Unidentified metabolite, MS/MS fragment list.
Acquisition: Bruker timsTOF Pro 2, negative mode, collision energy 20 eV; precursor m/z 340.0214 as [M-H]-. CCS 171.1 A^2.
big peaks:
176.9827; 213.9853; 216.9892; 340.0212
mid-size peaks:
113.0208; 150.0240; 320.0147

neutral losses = FH (hydrogen fluoride) to 320.0147
formula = C13H9F2N3O4S
smiles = Cc1occc1-c1nnc(NS(=O)(=O)c2cc(F)ccc2F)o1
